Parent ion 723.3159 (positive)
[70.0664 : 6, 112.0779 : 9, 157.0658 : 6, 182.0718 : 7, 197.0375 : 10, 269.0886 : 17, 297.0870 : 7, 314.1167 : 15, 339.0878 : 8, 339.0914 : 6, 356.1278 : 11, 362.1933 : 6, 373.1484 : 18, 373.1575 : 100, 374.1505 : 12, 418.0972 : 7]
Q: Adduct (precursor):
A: [2M+Na]+
Q: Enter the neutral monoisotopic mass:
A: 350.1630
Q: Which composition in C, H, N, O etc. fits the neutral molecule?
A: C21H22N2O3
Q: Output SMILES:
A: O=C1CCCCC(C(=O)Nc2cccc(-c3ccc4c(c3)CCO4)c2)N1
Q: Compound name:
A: N-[3-(2,3-dihydro-1-benzofuran-5-yl)phenyl]-7-oxoazepane-2-carboxamide
Q: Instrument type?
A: Bruker timsTOF Pro 2
Q: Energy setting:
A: 60 eV
Q: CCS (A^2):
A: 266.1
